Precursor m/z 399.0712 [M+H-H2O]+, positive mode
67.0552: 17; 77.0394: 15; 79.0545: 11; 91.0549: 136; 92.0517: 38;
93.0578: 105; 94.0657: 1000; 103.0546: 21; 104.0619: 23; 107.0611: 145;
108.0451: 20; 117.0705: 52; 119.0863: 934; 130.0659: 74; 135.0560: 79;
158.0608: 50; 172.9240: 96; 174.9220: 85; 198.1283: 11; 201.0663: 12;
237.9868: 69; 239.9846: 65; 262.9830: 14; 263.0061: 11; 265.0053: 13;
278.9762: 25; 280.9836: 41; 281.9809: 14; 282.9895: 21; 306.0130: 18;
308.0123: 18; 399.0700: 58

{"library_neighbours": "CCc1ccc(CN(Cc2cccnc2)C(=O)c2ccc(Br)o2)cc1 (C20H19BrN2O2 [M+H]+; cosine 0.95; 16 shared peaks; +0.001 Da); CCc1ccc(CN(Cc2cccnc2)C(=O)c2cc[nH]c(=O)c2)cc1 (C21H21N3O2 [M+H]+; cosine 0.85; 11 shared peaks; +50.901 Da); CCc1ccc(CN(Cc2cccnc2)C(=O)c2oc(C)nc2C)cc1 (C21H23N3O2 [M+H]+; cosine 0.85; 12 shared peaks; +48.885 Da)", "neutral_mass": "416.0736", "formula": "C20H21BrN2O3", "smiles": "c1(NC(=O)c2cccc(Br)c2)cccc(C(=O)NC2CCC(O)CC2)c1", "instrument": "Bruker timsTOF Pro 2", "collision_energy": "40 eV", "ccs": "188.7"}
